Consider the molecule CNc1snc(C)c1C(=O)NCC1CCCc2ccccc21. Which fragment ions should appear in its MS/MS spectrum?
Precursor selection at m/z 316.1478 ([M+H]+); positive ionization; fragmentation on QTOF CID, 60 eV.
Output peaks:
74.006 40
82.029 38 C4H4NO+
84.974 21
86.006 48
91.055 90 C7H7+
100.022 15 C4H6NS+
103.055 13 C8H7+
105.071 56 C8H9+
114.002 62
115.055 50 C9H7+
116.062 26 C9H8+
117.071 100 C9H9+
126.002 7 C5H4NOS+
128.017 32 C5H6NOS+
128.063 20 C10H8+
129.070 30 C10H9+
130.078 52 C10H10+
143.086 15 C11H11+
145.102 43 C11H13+
155.028 75 C6H7N2OS+
CCS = 174.4
